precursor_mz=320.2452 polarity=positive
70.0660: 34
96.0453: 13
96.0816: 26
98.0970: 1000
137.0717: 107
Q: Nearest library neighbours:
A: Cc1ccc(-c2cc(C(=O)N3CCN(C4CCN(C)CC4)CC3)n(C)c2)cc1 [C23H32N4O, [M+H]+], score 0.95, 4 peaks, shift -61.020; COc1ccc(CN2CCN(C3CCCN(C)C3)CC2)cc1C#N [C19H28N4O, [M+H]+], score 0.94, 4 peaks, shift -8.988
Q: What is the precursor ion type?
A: [M+H]+
Q: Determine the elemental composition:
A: C17H29N5O
Q: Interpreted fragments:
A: 137.0717 C7H9N2O+; 98.0970 C6H12N+; 70.0660 C4H8N+
Q: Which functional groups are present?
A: methoxy; tertiary amine; piperidine; piperazine; pyrimidine
Q: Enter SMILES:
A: c1nc(OC)nc(C)c1CN1CCN(C2CCCN(C)C2)CC1
Q: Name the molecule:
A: 2-methoxy-4-methyl-5-{[4-(1-methylpiperidin-3-yl)piperazin-1-yl]methyl}pyrimidine
Q: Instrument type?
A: Bruker timsTOF Pro 2
Q: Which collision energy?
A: 40 eV
Q: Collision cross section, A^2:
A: 185.5
